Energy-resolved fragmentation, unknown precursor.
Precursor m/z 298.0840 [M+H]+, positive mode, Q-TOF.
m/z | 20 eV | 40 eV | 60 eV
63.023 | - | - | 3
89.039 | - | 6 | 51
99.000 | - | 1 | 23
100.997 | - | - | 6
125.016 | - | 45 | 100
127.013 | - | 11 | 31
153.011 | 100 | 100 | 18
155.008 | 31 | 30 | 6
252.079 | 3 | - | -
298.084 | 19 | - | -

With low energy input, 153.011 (C8H6ClO+) is the prominent product ion; with high energy input, 125.016 (C7H6Cl+) is.
- Elemental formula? C14H16ClNO4
- Proposed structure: C1N(C(=O)c2cccc(C)c2Cl)CCC1(OC)C(=O)O
